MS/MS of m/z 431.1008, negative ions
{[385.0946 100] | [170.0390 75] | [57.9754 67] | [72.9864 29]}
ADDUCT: [M+HCOO]-
CANDIDATE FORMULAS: C17H23Cl2F3O2 (-0.3 ppm), C16H17F3N4O2S (+0.4 ppm), C11H15FN10O3S (-1.9 ppm); 82 CHNOPSFCl formulas within 5 ppm
FORMULA: C16H17F3N4O2S
FRAGMENTS: 385.0946 C16H16F3N4O2S-; 170.0390 C6H8N3OS-
SMILES: CC(NC(=O)Nc1nnc(C2CCCO2)s1)c1cccc(C(F)(F)F)c1
INSTRUMENT: Orbitrap ID-X, MSn scans merged into one pseudo-MS2
COLLISION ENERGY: merged NCE 15/20/40/60
